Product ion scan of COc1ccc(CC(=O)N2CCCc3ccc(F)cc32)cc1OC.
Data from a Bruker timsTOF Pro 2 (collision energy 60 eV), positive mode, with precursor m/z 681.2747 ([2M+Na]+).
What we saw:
106.063: 100, 119.086: 75, 154.030: 29, 159.079: 17, 152.069: 11, 150.053: 5
CCS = 261.8
